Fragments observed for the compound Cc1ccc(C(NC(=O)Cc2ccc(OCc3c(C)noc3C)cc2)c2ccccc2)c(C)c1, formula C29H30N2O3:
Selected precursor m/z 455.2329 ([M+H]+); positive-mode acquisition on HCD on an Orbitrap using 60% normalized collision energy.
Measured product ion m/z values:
big peaks (above 30% of base peak): 165.0701, 180.0936 [C14H12+], 195.1171 [C15H15+] | mid-size peaks (5-30%): 153.0699, 166.0779, 167.0858, 179.0858 [C14H11+] | small peaks (below 5%): 193.1015 [C15H13+]
